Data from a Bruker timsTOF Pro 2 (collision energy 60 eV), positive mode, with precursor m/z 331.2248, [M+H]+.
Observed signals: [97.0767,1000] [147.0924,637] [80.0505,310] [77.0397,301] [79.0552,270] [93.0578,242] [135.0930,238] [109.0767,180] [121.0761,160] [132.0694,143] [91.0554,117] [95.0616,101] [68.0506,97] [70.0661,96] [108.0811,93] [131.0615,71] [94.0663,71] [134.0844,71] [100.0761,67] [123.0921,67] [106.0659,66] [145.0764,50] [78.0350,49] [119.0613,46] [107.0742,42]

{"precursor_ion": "C17H27N6O+", "fragments": "147.0924 C9H11N2+; 97.0767 C5H9N2+; 80.0505 C5H6N+", "formula": "C17H26N6O", "groups": "methoxy, tertiary amine, pyrrolidine, imidazole", "smiles": "COC1CC(c2nc(C)c(C)[nH]2)N(Cc2cn(CC3CC3)nn2)C1"}
